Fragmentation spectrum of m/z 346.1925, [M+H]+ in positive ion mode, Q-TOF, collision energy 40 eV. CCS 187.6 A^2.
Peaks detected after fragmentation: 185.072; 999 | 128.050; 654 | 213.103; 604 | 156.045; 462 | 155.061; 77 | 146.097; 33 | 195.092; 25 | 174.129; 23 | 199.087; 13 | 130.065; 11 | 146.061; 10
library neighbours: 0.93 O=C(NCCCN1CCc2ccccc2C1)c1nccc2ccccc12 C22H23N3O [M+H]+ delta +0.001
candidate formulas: C20H28NO2P (-1.6 ppm), C22H23N3O (+3.2 ppm), C16H25F2N3O3 (-3.4 ppm), C12H29F2N5S2 (+5.7 ppm), C11H23N9O4 (-6.0 ppm); 36 CHNOPSFCl formulas within 10 ppm
formula: C22H23N3O
fragments: 213.103 C13H13N2O+, 185.072 C11H9N2O+, 128.050 C9H6N+
smiles: O=C(NCCCN1CCc2ccccc2C1)c1ccc2ccccc2n1
